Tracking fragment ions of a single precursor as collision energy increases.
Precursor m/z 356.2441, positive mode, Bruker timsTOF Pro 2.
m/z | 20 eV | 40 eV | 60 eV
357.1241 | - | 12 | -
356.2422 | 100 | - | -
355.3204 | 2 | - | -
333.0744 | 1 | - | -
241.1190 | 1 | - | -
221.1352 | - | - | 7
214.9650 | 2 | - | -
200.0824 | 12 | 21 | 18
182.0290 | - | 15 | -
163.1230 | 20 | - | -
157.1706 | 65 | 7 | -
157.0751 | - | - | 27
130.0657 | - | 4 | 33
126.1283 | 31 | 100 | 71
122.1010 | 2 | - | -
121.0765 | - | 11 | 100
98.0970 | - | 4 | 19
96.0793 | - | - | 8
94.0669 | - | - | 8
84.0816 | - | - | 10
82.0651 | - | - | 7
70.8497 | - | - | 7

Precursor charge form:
[M+H]+
Dominant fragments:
200.0824 C11H10N3O+, 163.1230 C10H15N2+, 157.1706 C9H21N2+, 157.0751 C10H9N2+, 126.1283 C8H16N+, 121.0765 C7H9N2+, 98.0970 C6H12N+
Which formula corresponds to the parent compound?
C20H29N5O
Identified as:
3-(1-ethyl-3-methylpiperidin-4-yl)-1-{[2-(1H-imidazol-1-yl)phenyl]methyl}-3-methylurea
Resolved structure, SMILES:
CCN1CCC(N(C)C(=O)NCc2ccccc2-n2ccnc2)C(C)C1
